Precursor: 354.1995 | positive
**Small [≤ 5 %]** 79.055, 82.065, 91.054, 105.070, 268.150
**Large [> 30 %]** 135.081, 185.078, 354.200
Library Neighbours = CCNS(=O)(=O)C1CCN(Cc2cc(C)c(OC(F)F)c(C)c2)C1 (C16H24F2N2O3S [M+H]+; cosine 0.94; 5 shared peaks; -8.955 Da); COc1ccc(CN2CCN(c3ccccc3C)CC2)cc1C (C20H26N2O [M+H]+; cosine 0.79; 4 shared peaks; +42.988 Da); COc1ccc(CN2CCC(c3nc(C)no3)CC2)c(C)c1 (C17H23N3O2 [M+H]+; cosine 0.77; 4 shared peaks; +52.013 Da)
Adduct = [M+H]+
Candidate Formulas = C18H25F2N3O2 (+2.1 ppm), C17H30ClF2NO2 (-3.1 ppm), C12H27N5O7 (+3.3 ppm); 35 CHNOPSFCl formulas within 10 ppm
Formula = C18H25F2N3O2
Diagnostic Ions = 91.054 = benzyl/tropylium
Groups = tertiary amine; urea; benzene ring; piperidine
Smiles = O=C1NCCN1C1CCN(Cc2cc(C)c(OC(F)F)c(C)c2)CC1
Instrument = Bruker timsTOF Pro 2
Collision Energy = 20/40/60 eV combined
Ccs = 182.2
